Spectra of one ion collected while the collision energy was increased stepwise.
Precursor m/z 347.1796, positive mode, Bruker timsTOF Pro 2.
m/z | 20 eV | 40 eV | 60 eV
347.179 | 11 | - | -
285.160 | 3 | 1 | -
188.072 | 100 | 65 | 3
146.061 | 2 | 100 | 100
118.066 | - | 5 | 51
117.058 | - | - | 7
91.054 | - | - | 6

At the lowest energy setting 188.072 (C11H10NO2+) is the base peak; at the highest, 146.061 (C9H8NO+) is.
{"adduct": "[M+H]+", "fragments": "188.072 C11H10NO2+, 146.061 C9H8NO+, 118.066 C8H8N+", "formula": "C19H26N2O2S", "smiles": "CCSC1CCCCN(C(=O)c2ccc3c(c2)CCN3C(C)=O)C1", "name": "1-{5-[3-(ethylsulfanyl)azepane-1-carbonyl]-2,3-dihydro-1H-indol-1-yl}ethan-1-one"}
